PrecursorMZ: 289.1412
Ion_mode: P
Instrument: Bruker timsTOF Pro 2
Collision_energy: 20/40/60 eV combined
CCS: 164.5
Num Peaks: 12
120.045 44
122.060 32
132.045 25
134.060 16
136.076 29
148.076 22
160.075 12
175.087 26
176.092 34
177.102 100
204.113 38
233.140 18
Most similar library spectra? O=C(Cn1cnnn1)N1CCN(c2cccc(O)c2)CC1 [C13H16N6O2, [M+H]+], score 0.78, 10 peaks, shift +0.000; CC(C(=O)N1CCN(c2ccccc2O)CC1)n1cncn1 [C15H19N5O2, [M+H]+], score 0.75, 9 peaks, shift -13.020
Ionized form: [M+H]+
Candidate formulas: C13H16N6O2 (+1.6 ppm), C11H21N4O3P (-4.2 ppm), C12H20N2O6 (+6.2 ppm), C15H22F2OS (-7.0 ppm); 27 CHNOPSFCl formulas within 10 ppm
What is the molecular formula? C13H16N6O2
Major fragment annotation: 177.102 C10H13N2O+, 175.087 C10H11N2O+, 148.076 C9H10NO+, 136.076 C8H10NO+, 134.060 C8H8NO+, 132.045 C8H6NO+, 122.060 C7H8NO+, 120.045 C7H6NO+
Q: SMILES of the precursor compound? O=C(Cn1cnnn1)N1CCN(c2ccccc2O)CC1
